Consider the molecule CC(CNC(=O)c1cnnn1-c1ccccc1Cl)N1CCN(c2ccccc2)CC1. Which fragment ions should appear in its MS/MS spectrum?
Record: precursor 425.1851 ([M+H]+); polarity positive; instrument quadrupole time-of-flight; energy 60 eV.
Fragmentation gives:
# MZ	abundance	annotation
77.039	4	C6H5+
84.081	7	C5H10N+
98.097	4	C6H12N+
104.050	15	C7H6N+
111.001	7	C6H4Cl+
117.058	15	C8H7N+
120.081	51	C8H10N+
123.000	30
127.087	5	C6H11N2O+
130.065	3	C9H8N+
131.067	5
132.081	15	C9H10N+
150.011	67
152.027	8
159.093	5
160.100	15	C10H12N2+
163.124	6	C10H15N2+
174.115	3	C11H14N2+
178.006	100
189.140	3
